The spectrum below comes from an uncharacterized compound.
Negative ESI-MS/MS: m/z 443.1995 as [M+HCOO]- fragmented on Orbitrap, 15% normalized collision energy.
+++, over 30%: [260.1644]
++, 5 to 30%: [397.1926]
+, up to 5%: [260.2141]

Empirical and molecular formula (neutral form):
C23H27FN2O3
Output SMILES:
CCC(C(=O)NC1CCCC(OC(=O)Nc2ccc(F)cc2)C1)c1ccccc1
